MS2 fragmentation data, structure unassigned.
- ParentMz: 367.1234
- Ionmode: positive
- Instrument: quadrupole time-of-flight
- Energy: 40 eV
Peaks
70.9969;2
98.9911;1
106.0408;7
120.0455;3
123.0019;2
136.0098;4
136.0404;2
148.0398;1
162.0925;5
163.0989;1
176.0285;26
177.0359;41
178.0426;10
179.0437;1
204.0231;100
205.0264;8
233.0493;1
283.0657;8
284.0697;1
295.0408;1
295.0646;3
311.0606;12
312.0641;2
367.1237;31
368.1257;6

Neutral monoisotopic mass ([M+H]+): 367.1234 - 1.0073 = 366.1161 Da
Taking C19H18N4O2S from the 118 candidates at 10 ppm (+2.9 ppm error, RDBE 13).
Given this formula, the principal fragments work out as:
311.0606 C15H11N4O2S+, loss of C4H8
283.0657 C14H11N4OS+, loss of C5H8O
204.0231 C9H6N3OS+, loss of C10H13NO
176.0285 C8H6N3S+, loss of C11H13NO2
162.0925 C10H12NO+, loss of C9H7N3OS
Fragment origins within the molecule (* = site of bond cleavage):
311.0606 *Oc1ccccc1N(*)C(=O)c1sc(-c2ncccn2)nc1C
204.0231 *C(=O)c1sc(-c2ncccn2)nc1C
176.0285 *c1sc(-c2ncccn2)nc1C
162.0925 *N1CC(CC)Oc2ccccc21
The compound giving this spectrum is 2-ethyl-4-[4-methyl-2-(pyrimidin-2-yl)-1,3-thiazole-5-carbonyl]-3,4-dihydro-2H-1,4-benzoxazine, C19H18N4O2S, SMILES CCC1CN(C(=O)c2sc(-c3ncccn3)nc2C)c2ccccc2O1.
